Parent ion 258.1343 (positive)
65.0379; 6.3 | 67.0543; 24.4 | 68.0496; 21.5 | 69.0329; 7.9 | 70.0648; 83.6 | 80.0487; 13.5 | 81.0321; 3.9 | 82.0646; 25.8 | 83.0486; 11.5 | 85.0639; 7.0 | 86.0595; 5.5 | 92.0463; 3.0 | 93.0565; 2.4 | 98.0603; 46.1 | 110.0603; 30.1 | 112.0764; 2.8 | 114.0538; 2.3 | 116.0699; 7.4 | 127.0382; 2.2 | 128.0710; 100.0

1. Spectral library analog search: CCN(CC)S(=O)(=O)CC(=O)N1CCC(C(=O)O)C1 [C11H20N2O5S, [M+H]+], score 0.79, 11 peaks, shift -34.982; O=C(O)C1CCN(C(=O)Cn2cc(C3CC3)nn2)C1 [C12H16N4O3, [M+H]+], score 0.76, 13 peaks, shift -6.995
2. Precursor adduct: [M+H]+
3. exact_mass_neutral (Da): 257.1263
4. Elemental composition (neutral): C12H19NO5
5. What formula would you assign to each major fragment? 128.0710 C6H10NO2+; 110.0603 C6H8NO+; 98.0603 C5H8NO+; 82.0646 C5H8N+; 70.0648 C4H8N+
6. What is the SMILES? O=C(O)C1CCN(C(=O)COCC2CCCO2)C1
7. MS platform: Bruker timsTOF Pro 2
8. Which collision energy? 60 eV
9. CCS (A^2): 155.6
